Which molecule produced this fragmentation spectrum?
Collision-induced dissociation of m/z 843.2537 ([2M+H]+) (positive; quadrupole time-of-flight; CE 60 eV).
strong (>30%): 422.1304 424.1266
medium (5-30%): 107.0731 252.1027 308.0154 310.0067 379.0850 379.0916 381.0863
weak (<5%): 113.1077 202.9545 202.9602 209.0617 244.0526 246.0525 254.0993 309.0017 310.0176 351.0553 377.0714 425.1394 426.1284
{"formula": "C20H24ClN3O3S", "smiles": "CCN1CCN(C(=O)c2cc(S(=O)(=O)N(C)c3ccccc3)ccc2Cl)CC1"}
